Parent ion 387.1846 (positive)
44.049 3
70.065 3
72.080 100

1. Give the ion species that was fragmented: [M+H]+
2. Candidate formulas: C19H28ClFN2O3 (+0.2 ppm), C20H26N4O2S (-0.8 ppm), C12H28ClFN8OS (-1.6 ppm), C14H32Cl2N6S (-3.4 ppm), C19H31Cl2F3 (+4.7 ppm); 42 CHNOPSFCl formulas within 5 ppm
3. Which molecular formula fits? C20H26N4O2S
4. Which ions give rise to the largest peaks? 72.080 C4H10N+
5. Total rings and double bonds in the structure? 10
6. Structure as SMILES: CN(C)CCn1c2c(c(SCC(=O)NCc3ccccc3)nc1=O)CCC2
7. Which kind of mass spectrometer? Orbitrap ID-X
8. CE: NCE 60
